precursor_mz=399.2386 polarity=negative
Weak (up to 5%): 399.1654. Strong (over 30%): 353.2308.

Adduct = [M+HCOO]-
Candidate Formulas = C18H36F2O2S (0.0 ppm), C20H34O5 (-0.6 ppm), C11H28F2N10O (-3.3 ppm), C21H30N4O (-4.4 ppm); 13 CHNOPSFCl formulas within 5 ppm
Formula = C20H34O5
Rdbe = 4
Class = Prenol lipids / Diterpenoids
Groups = carboxylic acid, alcohol
Smiles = CC1CCC2(CO)C(C(=O)O)=CCCC2C1(C)CCC(CO)CCO
Instrument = Orbitrap ID-X
Collision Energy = 20% (normalized)
